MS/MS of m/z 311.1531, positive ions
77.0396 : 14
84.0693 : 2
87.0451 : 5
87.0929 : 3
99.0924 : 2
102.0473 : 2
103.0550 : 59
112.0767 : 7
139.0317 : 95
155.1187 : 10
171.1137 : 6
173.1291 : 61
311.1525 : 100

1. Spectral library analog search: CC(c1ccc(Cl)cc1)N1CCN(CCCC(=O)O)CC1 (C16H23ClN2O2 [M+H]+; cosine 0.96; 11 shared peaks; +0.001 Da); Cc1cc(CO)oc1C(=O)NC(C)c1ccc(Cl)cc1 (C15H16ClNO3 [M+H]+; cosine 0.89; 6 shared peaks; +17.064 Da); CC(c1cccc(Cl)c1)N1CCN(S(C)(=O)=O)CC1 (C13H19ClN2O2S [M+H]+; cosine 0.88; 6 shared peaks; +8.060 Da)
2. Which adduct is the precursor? [M+H]+
3. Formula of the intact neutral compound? C16H23ClN2O2
4. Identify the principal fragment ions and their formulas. 173.1291 C8H17N2O2+, 139.0317 C8H8Cl+, 103.0550 C8H7+
5. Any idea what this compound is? 4-{4-[1-(2-chlorophenyl)ethyl]piperazin-1-yl}butanoic acid
6. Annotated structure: CC(c1ccccc1Cl)N1CCN(CCCC(=O)O)CC1
7. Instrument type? Bruker timsTOF Pro 2
8. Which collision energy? stepped 20/40/60 eV
9. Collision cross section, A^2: 174.5
